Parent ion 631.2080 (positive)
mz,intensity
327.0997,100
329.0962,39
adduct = [2M+Na]+
neutral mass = 304.1091
formula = C15H17ClN4O
rdbe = 9
instrument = Bruker timsTOF Pro 2
collision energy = 40 eV
ccs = 255.1
